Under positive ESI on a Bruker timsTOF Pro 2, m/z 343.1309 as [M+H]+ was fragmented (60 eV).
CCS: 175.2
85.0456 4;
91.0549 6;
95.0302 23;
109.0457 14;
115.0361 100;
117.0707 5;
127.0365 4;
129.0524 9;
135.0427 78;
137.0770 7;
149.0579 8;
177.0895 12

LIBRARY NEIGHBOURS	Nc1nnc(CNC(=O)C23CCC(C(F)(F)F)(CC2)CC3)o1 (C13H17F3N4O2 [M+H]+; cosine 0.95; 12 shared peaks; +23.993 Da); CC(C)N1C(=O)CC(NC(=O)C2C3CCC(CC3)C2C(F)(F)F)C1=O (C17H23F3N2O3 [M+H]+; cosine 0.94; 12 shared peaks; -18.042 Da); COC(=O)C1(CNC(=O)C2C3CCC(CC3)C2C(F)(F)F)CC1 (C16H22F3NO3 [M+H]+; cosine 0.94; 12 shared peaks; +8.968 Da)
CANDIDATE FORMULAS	C13H21F3N2O3S (+3.3 ppm), C18H18N2O5 (+6.0 ppm), C11H21F2N4O4P (-9.4 ppm); 75 CHNOPSFCl formulas within 10 ppm
FORMULA	C13H21F3N2O3S
SMILES	CC(NS(C)(=O)=O)C(=O)NC12CCC(C(F)(F)F)(CC1)CC2
